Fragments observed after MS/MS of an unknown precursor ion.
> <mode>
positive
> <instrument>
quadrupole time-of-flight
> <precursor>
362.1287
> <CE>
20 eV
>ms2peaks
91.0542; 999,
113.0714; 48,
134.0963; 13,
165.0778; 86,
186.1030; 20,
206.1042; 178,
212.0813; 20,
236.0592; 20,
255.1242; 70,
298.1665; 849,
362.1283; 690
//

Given [M+H]+, one obtains M = 362.1287 - 1.0073 = 361.1214 Da.
Formula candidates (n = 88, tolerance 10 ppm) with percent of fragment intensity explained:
C16H19N5O3S +1.6 ppm, 100%
C13H20FN5O4S -1.6 ppm, 100%
C14H24N3O4PS -3.0 ppm, 99%
C10H20N9O2PS +4.4 ppm, 100%
Result: C16H19N5O3S (+1.6 ppm, RDBE 10). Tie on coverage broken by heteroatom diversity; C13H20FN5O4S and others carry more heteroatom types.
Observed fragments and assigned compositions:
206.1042 C9H12N5O+, loss of C7H8O2S
165.0778 C7H9N4O+, loss of C9H11NO2S
113.0714 C5H9N2O+, loss of C11H11N3O2S
91.0542 C7H7+, loss of C9H13N5O3S; benzyl/tropylium
Annotation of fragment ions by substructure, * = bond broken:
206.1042 *N1CCN(C(=O)c2nccnc2N)CC1
113.0714 *C(=O)N1CCN(*)CC1
91.0542 *Cc1ccccc1
The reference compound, Nc1nccnc1C(=O)N1CCN(S(=O)(=O)Cc2ccccc2)CC1, has the formula C16H19N5O3S.
